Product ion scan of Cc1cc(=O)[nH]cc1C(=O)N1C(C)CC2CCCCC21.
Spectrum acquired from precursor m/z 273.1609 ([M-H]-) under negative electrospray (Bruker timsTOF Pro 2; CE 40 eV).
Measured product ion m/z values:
[107.0365,36]
[108.0461,52]
[185.0709,10]
[273.1618,100]
